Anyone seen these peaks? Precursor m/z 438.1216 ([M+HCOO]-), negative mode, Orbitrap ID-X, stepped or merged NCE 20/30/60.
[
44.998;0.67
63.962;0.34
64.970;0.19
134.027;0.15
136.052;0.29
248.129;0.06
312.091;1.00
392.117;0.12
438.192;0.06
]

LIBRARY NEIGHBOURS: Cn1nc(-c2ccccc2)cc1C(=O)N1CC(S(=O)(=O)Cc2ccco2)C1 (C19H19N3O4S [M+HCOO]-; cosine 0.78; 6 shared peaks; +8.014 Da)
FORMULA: C19H23NO6S
GROUPS: amide, sulfone, methoxy, benzene ring, pyrrolidine, furan
SMILES: COc1ccc(CC(=O)N2CCC(S(=O)(=O)Cc3ccco3)C2)cc1OC
